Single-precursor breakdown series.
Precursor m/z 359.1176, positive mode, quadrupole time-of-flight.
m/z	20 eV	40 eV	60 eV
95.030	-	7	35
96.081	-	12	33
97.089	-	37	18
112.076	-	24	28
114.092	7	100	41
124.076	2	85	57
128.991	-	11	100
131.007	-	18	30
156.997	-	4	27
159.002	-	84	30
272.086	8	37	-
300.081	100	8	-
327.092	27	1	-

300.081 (C14H16ClFNO3+) rules the low-energy spectrum, and 128.991 (C6H3ClF+) rules the high-energy one.
How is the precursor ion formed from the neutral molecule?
[M+H]+
What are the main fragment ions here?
327.092 C15H17ClFN2O3+; 300.081 C14H16ClFNO3+; 272.086 C13H16ClFNO2+; 159.002 C7H5ClFO+; 131.007 C6H5ClF+; 128.991 C6H3ClF+; 124.076 C7H10NO+; 114.092 C6H12NO+
Give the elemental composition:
C16H20ClFN2O4
Identified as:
1-[2-(4-chloro-3-fluorophenoxy)acetyl]-2-(methoxymethyl)-N-methylpyrrolidine-2-carboxamide
Elucidated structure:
Fc1cc(OCC(=O)N2CCCC2(COC)C(=O)NC)ccc1Cl
